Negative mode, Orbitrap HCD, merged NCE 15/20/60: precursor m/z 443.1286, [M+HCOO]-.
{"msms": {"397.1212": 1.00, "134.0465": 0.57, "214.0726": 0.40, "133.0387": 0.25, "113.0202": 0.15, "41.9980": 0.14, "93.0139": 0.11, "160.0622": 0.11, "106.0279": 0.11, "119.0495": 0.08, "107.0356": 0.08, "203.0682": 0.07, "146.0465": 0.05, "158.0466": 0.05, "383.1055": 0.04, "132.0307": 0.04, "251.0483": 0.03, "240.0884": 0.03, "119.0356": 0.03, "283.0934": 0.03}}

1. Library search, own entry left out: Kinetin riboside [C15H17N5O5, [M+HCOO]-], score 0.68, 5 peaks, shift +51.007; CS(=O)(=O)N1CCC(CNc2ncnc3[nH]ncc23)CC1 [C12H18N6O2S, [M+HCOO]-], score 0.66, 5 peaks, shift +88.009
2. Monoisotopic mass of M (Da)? 398.1303
3. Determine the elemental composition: C19H16F2N6O2
4. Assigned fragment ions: 397.1212 C19H15F2N6O2-; 214.0726 C10H8N5O-; 113.0202 C6H3F2-
5. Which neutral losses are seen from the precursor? CH2O2 (formic acid from the adduct) to 397.1212
6. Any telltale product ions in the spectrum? 41.9980 = cyanate
7. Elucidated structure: O=C(NCCn1ncc2c(NCc3ccco3)ncnc21)c1ccc(F)cc1F
